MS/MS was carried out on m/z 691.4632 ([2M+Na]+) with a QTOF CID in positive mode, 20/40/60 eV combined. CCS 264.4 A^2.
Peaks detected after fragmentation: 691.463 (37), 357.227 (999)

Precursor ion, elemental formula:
C36H60N8NaO4+
Formula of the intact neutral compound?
C18H30N4O2
Hydrogen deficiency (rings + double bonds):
6
Translate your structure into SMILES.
COC1CC(c2nnc3n2CCC3)N(CC2(O)CCC(C)CC2)C1
